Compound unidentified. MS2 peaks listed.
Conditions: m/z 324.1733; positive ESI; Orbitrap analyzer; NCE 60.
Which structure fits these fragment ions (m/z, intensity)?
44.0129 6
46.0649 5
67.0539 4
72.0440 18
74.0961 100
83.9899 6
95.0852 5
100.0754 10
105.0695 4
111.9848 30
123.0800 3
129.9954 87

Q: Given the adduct [M+H]+, what is the neutral mass? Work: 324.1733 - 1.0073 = 323.1660 Da.
The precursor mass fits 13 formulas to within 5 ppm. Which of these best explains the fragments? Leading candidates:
C16H25N3O2S -2.2 ppm, 100%
C18H26ClNO2 +2.5 ppm, 56%
C9H22FN9OS +2.5 ppm, 69%
C17H26NO3P +3.1 ppm, 56%
Consensus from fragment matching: C16H25N3O2S (-2.2 ppm error, RDBE 6).
Fragment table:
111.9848 C4H2NOS+, loss of C12H24N2O
100.0754 C5H10NO+, loss of C11H16N2OS
74.0961 C4H12N+, loss of C12H14N2O2S
72.0440 C3H6NO+, loss of C13H20N2OS
44.0129 CH2NO+, loss of C15H24N2OS
The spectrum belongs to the C16H25N3O2S compound C(=O)(CCC1CCN(C(=O)c2ccsn2)CC1)N(CC)CC.
